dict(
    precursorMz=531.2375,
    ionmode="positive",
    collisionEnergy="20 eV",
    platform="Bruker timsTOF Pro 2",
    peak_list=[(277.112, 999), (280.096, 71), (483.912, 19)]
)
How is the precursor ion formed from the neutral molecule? [2M+Na]+. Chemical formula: C13H16F2N2O. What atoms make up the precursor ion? C26H32F4N4NaO2+. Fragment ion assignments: 277.112 C13H16F2N2NaO+.
